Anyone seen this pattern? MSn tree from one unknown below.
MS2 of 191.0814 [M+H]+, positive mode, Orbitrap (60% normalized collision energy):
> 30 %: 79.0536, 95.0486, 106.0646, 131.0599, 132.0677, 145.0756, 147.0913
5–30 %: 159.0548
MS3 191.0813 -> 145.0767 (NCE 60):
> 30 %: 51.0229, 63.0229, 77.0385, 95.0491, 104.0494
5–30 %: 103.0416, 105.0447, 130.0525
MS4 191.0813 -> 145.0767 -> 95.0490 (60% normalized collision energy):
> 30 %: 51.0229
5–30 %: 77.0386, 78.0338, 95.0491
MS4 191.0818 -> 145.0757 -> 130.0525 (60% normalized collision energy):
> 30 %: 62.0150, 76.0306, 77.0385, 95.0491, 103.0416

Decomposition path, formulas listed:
C10H11N2O2+ -(CH2O2)-> C9H9N2+ -(CH3)-> C8H6N2+
Q: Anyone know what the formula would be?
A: C10H10N2O2
Q: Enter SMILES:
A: n1c(C)n(C)c2cc(C(=O)O)ccc12
